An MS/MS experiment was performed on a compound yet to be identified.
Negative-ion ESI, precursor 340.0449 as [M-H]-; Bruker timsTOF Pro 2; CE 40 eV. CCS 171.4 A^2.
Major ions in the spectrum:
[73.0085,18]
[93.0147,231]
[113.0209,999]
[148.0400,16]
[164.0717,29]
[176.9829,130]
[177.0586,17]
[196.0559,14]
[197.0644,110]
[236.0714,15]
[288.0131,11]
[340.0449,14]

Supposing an [M-H]- ion, M works out to 340.0449 + 1.0073 = 341.0522 Da.
Elemental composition C15H13F2NO4S (-3.4 ppm, RDBE 9), picked from 98 formulas within 10 ppm.
Assign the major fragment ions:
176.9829 C6H3F2O2S-, loss of C9H9NO2
113.0209 C6H3F2-, loss of C9H9NO4S
93.0147 C6H2F-, loss of C9H10FNO4S
It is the C15H13F2NO4S compound drawn as COC(=O)c1ccc(C)c(NS(=O)(=O)c2ccc(F)cc2F)c1.
